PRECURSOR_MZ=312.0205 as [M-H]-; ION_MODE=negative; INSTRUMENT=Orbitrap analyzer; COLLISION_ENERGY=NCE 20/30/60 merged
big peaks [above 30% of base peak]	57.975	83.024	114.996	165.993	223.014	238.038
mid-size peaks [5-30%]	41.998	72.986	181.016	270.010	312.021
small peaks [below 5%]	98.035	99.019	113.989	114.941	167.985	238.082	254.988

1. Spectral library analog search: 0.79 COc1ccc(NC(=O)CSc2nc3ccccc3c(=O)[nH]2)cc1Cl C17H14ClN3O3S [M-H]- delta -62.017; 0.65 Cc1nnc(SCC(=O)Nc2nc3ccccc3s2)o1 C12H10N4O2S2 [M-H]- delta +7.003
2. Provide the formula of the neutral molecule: C12H12ClN3O3S
3. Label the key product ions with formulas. 114.996 C3H3N2OS-; 83.024 C3H3N2O-; 72.986 CHN2S-; 57.975 CNS-; 41.998 CNO-
4. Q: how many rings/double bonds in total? 8
5. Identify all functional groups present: amide, methoxy, thioether, benzene ring, aryl chloride
6. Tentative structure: COc1ccc(NC(=O)CSc2nnc(C)o2)cc1Cl
7. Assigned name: N-(3-chloro-4-methoxyphenyl)-2-[(5-methyl-1,3,4-oxadiazol-2-yl)sulfanyl]acetamide
